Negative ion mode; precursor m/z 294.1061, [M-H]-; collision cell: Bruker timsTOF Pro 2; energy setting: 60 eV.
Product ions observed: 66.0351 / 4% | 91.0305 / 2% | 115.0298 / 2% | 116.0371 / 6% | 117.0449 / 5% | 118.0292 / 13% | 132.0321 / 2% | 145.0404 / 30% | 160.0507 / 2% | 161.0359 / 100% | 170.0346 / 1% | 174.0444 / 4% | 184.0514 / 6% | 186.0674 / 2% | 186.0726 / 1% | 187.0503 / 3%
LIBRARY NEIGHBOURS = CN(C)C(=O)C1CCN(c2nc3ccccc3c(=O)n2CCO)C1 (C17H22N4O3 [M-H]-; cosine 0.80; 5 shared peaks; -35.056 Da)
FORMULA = C14H15F2N3O2
FRAGMENTS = 184.0514 C10H6N3O-; 145.0404 C8H5N2O-; 116.0371 C7H4N2-
RDBE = 8
SMILES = O=c1c2ccccc2nc(NC2CC(F)(F)C2)n1CCO
